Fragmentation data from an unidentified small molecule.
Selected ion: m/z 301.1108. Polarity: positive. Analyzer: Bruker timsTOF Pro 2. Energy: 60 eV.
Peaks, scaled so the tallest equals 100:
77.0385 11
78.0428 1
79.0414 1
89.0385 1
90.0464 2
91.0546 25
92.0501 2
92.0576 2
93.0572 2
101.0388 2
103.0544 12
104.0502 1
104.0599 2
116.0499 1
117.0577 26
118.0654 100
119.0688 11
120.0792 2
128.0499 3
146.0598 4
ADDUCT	[M+H]+
NEUTRAL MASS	300.1029
PRECURSOR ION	C17H18ClN2O+
FRAGMENTS	146.0598 C9H8NO+; 128.0499 C9H6N+; 118.0654 C8H8N+; 117.0577 C8H7N+; 103.0544 C8H7+; 91.0546 C7H7+; 77.0385 C6H5+
DIAGNOSTIC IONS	91.0546 = benzyl/tropylium; 77.0385 = phenyl
FORMULA	C17H17ClN2O
RDBE	10
GROUPS	amide, benzene ring, pyridine, aryl chloride
SMILES	O=C(NCCc1cccc(Cl)c1)C1CC1c1cccnc1
